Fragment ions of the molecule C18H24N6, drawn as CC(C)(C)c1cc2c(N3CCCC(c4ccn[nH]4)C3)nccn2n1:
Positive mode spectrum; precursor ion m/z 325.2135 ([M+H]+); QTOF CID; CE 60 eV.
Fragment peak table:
masses = np.array([80.050,81.045,93.058,107.061,119.061,120.056,135.092,173.083,175.098,187.099,188.106,203.129])
heights = np.array([21,100,15,20,18,20,37,17,20,22,17,24])
assignment = ["C5H6N+","C4H5N2+","C6H7N+","C6H7N2+","C7H7N2+","C6H6N3+","C8H11N2+","C9H9N4+","C9H11N4+","C10H11N4+","C10H12N4+","C11H15N4+"]
CCS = 183.5
